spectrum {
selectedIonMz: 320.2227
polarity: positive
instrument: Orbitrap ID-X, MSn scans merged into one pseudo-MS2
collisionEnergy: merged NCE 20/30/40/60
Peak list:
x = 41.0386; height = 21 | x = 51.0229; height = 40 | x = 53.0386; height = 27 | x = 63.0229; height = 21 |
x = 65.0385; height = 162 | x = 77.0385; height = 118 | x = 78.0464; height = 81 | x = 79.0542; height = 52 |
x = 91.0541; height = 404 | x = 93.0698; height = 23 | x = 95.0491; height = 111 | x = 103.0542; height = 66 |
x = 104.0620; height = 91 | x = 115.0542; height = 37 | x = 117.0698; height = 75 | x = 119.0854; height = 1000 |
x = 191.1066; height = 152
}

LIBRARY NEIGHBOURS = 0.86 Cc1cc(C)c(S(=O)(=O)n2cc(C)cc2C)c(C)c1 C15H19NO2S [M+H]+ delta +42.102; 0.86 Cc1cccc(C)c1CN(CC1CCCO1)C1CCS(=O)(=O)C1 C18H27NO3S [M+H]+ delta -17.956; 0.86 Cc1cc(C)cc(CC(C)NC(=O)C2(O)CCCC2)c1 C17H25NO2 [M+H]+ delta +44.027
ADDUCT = [M+H]+
FORMULA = C19H29NO3
FRAGMENTS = 191.1066 C12H15O2+; 119.0854 C9H11+; 104.0620 C8H8+; 95.0491 C6H7O+; 91.0541 C7H7+; 78.0464 C6H6+; 77.0385 C6H5+; 65.0385 C5H5+
SMILES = Cc1cc(C2OCCO2)c(C)cc1CNC1CCOC(C)(C)C1
